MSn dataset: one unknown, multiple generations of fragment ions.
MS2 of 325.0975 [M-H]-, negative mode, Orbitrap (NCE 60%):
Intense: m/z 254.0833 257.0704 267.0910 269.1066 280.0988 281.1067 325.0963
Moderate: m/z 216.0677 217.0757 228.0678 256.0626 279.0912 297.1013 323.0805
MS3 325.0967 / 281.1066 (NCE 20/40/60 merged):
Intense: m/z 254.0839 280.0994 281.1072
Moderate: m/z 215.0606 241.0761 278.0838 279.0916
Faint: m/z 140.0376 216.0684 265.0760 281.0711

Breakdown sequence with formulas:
C21H13N2O2-, minus CO2 gives C20H13N2-
Q: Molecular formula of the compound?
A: C21H14N2O2
Q: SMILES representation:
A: N#Cc1c[nH]c2ccc(-c3ccc(-c4c(O)cccc4O)cc3)cc12
